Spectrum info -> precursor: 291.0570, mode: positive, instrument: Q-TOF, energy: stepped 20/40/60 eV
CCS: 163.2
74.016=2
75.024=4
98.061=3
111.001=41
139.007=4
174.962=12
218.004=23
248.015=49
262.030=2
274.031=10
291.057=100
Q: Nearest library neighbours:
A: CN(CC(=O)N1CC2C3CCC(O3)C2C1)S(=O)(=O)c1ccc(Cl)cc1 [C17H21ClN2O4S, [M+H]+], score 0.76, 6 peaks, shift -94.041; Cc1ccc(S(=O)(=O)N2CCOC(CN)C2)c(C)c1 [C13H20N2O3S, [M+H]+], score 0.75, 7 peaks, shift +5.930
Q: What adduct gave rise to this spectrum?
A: [M+H]+
Q: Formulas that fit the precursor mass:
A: C11H15ClN2O3S (+1.8 ppm), C8H16ClFN2O4S (-2.1 ppm), C9H20ClO4PS (-3.9 ppm), C6H16Cl2N6OS (+4.8 ppm), C7H19N2O4PS2 (-9.2 ppm); 60 CHNOPSFCl formulas within 10 ppm
Q: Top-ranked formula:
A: C11H15ClN2O3S
Q: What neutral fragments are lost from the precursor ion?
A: H3N (ammonia) to 274.031
Q: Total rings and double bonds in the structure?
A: 5
Q: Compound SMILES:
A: NCC1CN(S(=O)(=O)c2ccc(Cl)cc2)CCO1
Q: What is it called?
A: 1-[4-(4-chlorobenzenesulfonyl)morpholin-2-yl]methanamine
